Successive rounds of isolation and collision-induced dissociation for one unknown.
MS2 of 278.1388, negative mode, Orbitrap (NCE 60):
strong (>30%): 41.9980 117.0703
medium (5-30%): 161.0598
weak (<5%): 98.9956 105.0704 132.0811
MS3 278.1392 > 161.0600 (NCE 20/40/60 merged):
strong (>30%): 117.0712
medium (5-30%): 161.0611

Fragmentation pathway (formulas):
C15H20NO4- -(C5H11NO2)-> C10H9O2-
adduct: [M-H]-
formula: C15H21NO4
smiles: Cc1ccc(CC(NC(=O)OC(C)(C)C)C(=O)O)cc1
